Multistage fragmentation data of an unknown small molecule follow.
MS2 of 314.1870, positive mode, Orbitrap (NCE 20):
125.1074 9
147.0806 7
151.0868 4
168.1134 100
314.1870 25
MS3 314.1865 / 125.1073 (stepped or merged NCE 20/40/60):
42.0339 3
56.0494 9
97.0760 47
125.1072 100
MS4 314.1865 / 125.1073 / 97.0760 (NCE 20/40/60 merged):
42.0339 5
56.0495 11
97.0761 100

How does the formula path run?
C18H24N3O2+, minus C11H11NO2 gives C7H13N2+, minus C2H4 gives C5H9N2+
ADDUCT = [M+H]+
FORMULA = C18H23N3O2
SMILES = O=C(NC1COc2c1ccc(C)c2C)c1c(C)nn(CC)c1C
